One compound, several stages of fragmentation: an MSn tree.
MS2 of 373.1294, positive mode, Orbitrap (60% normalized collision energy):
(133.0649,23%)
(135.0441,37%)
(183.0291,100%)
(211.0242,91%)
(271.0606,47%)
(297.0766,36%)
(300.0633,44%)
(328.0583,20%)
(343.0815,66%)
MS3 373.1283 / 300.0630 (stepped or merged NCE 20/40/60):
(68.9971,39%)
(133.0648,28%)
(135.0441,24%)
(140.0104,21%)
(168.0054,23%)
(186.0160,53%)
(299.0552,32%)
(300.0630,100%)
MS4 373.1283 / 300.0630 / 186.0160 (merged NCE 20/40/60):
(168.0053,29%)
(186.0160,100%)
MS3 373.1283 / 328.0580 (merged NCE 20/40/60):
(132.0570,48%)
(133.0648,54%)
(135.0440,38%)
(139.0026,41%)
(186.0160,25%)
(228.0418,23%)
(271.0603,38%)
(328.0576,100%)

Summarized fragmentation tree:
C20H21O7+, minus C3H9 gives C17H12O7+
Which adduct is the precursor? [M+H]+
Write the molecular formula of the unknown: C20H20O7
Origin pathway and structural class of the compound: Shikimates and Phenylpropanoids / Flavonoids
Exam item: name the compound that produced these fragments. Tangeretin
SMILES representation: COc1ccc(-c2cc(=O)c3c(OC)c(OC)c(OC)c(OC)c3o2)cc1
Reported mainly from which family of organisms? Rutaceae
